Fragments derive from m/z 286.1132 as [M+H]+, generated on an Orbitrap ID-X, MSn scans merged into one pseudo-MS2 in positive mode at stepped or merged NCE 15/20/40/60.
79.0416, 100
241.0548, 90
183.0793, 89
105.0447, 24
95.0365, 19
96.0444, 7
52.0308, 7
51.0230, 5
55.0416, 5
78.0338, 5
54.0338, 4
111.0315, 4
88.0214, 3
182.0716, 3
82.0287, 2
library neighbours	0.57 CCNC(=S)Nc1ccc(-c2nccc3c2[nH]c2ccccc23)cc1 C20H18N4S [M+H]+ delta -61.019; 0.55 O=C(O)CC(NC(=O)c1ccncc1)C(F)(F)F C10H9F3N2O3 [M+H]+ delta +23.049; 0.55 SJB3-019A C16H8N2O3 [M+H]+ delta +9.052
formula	C14H15N5S
class	Organoheterocyclic compounds > Pyridines and derivatives
smiles	CN(C)C(=S)NN=C(c1ccccn1)c1ccccn1
name	Dp44mT
